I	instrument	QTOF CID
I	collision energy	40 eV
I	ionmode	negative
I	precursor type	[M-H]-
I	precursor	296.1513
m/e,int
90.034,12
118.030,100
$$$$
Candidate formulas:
C12H24FNO6 (-0.6 ppm), C16H19N5O (-1.3 ppm), C9H24N5O4P (+6.7 ppm); 18 CHNOPSFCl formulas within 10 ppm
Chemical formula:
C16H19N5O
Which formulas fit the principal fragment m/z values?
118.030 C7H4NO-; 90.034 C6H4N-
Best-matching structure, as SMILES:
N#Cc1ccccc1OCCN1CCCCC1c1nc[nH]n1
Known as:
2-{2-[2-(1H-1,2,4-triazol-3-yl)piperidin-1-yl]ethoxy}benzonitrile
